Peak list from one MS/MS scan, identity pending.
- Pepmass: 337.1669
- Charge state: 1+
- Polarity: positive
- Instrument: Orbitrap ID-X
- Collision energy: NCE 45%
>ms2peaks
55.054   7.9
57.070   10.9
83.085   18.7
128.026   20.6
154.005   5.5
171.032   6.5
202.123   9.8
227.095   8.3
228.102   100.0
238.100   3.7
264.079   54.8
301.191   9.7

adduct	[M+H]+
neutral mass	336.1605
formula	C18H25ClN2O2
rdbe	7
smiles	CC(C)CNC(=O)c1ccc(Cl)c(NC(=O)CC2CCCC2)c1
name	4-chloro-3-[(cyclopentylacetyl)amino]-N-isobutylbenzamide
